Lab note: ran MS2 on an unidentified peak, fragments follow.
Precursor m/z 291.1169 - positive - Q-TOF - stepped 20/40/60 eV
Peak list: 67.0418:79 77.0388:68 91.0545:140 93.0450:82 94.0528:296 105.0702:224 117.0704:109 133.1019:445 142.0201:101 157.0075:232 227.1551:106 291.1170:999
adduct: [M+H]+
formula: C15H18N2O2S
smiles: Cc1cc(C)c(C)c(S(=O)(=O)Nc2ccncc2)c1C
name: 2,3,5,6-tetramethyl-N-(pyridin-4-yl)benzene-1-sulfonamide
